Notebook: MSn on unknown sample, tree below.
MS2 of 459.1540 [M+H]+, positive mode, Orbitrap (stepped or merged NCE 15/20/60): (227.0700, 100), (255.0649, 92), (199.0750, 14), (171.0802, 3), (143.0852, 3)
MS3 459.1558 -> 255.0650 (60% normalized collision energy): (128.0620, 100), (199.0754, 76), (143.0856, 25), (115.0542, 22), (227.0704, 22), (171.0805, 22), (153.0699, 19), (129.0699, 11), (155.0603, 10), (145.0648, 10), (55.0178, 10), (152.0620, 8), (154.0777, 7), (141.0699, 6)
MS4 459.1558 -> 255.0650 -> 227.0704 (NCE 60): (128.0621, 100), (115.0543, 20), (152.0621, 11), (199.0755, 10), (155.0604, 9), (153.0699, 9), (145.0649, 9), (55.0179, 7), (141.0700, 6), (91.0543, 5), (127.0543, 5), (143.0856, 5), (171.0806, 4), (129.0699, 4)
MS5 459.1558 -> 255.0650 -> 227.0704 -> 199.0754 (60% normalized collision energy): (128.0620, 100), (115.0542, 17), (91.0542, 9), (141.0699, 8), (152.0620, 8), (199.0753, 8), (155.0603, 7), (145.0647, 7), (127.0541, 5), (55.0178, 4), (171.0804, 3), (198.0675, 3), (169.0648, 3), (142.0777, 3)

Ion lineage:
C26H23N2O6+ -(C11H12N2O2)-> C15H11O4+ -(CO)-> C14H11O3+ -(CO)-> C13H11O2+
{"formula": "C26H22N2O6", "smiles": "Cc1coc2cc3oc(=O)c(CC(=O)NC(Cc4c[nH]c5ccccc45)C(=O)O)c(C)c3cc12", "name": "EiM07-29544"}
